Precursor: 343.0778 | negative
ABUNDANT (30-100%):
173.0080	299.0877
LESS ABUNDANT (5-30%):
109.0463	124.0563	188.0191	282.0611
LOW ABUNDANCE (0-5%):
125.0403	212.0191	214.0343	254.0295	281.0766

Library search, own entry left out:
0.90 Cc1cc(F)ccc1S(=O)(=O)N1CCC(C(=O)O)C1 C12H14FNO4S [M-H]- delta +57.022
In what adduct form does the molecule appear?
[M-H]-
Determine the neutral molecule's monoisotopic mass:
344.0842
Formula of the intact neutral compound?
C14H17FN2O5S
Which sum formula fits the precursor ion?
C14H16FN2O5S-
Formula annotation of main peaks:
299.0877 C13H16FN2O3S-, 188.0191 C7H7FNO2S-, 173.0080 C7H6FO2S-
Neutral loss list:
CO2 (carbon dioxide) to 299.0877
Compound:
5-({[1-(carbamoylmethyl)cyclopropyl]methyl}sulfamoyl)-2-fluoro-3-methylbenzoic acid
What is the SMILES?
Cc1cc(S(=O)(=O)NCC2(CC(N)=O)CC2)cc(C(=O)O)c1F
Which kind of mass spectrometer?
Bruker timsTOF Pro 2
Which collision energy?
20/40/60 eV combined
CCS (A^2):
172.2
